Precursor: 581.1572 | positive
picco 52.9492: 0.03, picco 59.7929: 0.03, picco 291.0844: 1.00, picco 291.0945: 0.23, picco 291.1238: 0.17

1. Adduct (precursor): [2M+H]+
2. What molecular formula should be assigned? C11H18N2O3S2
3. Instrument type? Bruker timsTOF Pro 2
4. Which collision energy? 20 eV
5. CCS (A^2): 219.0
